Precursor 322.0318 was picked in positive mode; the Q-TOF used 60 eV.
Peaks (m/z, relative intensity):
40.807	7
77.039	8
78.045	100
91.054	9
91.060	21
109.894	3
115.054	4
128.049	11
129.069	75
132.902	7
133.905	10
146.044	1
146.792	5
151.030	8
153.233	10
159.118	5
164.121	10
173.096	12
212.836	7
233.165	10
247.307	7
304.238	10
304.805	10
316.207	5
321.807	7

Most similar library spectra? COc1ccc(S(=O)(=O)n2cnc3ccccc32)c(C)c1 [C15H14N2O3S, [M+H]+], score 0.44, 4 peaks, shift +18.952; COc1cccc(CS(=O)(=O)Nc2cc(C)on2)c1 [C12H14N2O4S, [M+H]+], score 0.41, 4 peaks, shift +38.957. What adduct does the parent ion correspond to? [M+H]+. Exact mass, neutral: 321.0238. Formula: C12H13ClFNO4S. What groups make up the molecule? carboxylic acid, sulfonamide, benzene ring, aryl fluoride, aryl chloride. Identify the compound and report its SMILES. N(C1CCC(C(=O)O)C1)S(=O)(=O)c1cccc(Cl)c1F.
